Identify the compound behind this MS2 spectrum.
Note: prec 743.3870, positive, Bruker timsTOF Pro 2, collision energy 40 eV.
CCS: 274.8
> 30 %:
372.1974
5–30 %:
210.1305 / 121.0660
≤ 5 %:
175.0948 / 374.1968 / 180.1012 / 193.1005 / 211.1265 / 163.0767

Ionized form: [2M+H]+
MONOISOTOPIC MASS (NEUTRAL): 371.1897
Precursor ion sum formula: C44H53F2N2O6+
Major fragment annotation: 372.1974 C22H27FNO3+
m/z 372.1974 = C22H27FNO3+
Which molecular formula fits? C22H26FNO3
Q: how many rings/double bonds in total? 10
Functional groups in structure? amide; methoxy; benzene ring; aryl fluoride
Structure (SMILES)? COc1ccc(CCC(=O)NCC2(c3cccc(F)c3)CCOCC2)cc1
